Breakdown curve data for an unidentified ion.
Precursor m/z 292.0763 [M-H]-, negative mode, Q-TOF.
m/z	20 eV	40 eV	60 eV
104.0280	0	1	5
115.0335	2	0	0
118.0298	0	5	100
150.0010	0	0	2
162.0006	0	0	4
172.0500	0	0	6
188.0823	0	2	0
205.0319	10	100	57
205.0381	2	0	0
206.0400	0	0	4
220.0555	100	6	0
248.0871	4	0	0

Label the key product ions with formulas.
220.0555 C10H10N3OS-
Q: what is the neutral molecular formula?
C13H15N3O3S
Structural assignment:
COc1ccc(-c2nnc(SC(C)C(=O)O)n2C)cc1
Assigned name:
2-{[5-(4-methoxyphenyl)-4-methyl-4H-1,2,4-triazol-3-yl]sulfanyl}propanoic acid
